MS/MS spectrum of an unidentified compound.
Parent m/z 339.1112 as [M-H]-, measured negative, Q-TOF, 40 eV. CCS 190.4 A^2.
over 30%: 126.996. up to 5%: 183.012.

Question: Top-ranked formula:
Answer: C16H21ClN2O4
Question: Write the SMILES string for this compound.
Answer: CC(C)C1C(=O)NCCN1CCOc1ccc(C(=O)O)cc1Cl
Question: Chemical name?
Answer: 3-chloro-4-{2-[3-oxo-2-(propan-2-yl)piperazin-1-yl]ethoxy}benzoic acid
